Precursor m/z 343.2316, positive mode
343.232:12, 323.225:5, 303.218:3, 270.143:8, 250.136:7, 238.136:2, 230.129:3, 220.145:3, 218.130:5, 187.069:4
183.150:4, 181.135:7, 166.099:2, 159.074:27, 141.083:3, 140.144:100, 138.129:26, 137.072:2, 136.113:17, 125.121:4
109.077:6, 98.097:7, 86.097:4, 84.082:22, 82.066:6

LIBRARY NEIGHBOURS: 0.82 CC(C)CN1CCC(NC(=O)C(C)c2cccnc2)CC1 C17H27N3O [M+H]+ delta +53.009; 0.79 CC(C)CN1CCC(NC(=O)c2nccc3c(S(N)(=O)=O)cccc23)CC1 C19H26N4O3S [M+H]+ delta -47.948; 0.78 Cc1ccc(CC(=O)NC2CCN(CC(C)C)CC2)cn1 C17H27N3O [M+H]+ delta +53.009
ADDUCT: [M+H]+
CANDIDATE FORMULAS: C17H31FN4S (-3.0 ppm), C17H28F2N4O (+3.5 ppm), C11H31ClN8O2 (-4.5 ppm), C16H32F2O5 (+7.4 ppm), C12H31FN6O2S (+8.8 ppm); 17 CHNOPSFCl formulas within 10 ppm
FORMULA: C17H28F2N4O
DIAGNOSTIC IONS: 84.082 = tetrahydropyridinium (piperidine type)
GROUPS: amide, tertiary amine, piperidine, pyrazole
SMILES: C(F)(F)n1nc(C)c(CC(=O)NC2CCN(CC(C)C)CC2)c1C
INSTRUMENT: Bruker timsTOF Pro 2
COLLISION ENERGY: 40 eV
CCS: 184.0
